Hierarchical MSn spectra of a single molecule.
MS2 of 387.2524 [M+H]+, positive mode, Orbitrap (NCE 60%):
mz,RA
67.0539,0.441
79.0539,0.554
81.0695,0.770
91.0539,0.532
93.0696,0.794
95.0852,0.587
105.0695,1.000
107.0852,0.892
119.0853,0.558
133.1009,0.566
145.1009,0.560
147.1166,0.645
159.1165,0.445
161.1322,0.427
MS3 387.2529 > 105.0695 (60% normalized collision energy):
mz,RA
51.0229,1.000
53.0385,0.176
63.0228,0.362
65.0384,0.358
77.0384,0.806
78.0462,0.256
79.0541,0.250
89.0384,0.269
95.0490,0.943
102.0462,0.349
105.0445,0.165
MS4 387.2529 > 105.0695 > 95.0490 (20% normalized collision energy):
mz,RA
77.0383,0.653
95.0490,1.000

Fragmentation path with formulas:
C24H35O4+ -(C16H26O4)-> C8H9+
{"formula": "C24H34O4", "class": "Steroid lactones", "smiles": "CC12CCC(O)CC1CCC1C2CCC2(C)C(c3ccc(=O)oc3)CCC12O", "name": "bufalin", "main_genus": "Bufo"}
